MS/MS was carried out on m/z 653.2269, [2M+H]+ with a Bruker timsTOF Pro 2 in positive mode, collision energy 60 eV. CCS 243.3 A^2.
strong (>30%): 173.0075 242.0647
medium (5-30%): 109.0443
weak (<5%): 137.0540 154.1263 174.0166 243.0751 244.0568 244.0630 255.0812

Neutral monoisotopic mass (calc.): 326.1100
State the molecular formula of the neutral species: C15H19FN2O3S
What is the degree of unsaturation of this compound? 7
Functional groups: amide; sulfonamide; benzene ring; pyrrolidine; aryl fluoride
Write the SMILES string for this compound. Cc1cc(F)cc(S(=O)(=O)N2CCCC2C(=O)NC2CC2)c1
